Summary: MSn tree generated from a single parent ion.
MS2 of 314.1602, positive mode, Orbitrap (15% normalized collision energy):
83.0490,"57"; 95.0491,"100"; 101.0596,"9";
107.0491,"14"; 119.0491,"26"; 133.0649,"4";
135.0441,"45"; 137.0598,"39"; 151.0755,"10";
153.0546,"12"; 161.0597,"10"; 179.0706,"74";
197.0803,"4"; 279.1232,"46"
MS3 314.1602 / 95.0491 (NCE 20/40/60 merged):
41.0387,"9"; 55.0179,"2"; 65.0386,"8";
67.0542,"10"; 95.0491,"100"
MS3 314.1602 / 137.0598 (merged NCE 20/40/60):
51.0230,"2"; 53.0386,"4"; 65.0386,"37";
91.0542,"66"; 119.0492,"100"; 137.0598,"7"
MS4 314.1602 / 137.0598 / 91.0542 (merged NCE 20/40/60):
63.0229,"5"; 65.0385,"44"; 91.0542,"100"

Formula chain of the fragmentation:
C15H24NO6+, minus C9H17NO5 gives C6H7O+
C15H24NO6+, minus C7H15NO4 gives C8H9O2+, minus CH2O2 gives C7H7+
1. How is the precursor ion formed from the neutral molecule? [M+NH4]+
2. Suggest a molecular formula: C15H20O6
3. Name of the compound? Phomopsolide B
4. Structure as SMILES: CC=C(C)C(=O)OC1C=CC(=O)OC1C=CC(O)C(C)O
